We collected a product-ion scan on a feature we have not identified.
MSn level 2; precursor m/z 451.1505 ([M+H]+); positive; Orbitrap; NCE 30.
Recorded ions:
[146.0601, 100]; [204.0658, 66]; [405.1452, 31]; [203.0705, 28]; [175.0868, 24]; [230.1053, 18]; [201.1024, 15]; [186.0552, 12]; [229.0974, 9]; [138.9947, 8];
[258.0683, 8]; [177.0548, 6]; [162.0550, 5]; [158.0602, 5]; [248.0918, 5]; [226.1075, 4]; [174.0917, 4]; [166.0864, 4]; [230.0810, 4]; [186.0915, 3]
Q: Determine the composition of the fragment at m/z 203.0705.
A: C12H11O3+
Q: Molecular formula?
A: C24H22N2O7
Q: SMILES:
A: Cc1cc(=O)oc2cc(OC(C)C(=O)NC(Cc3c[nH]c4ccc(O)cc34)C(=O)O)ccc12
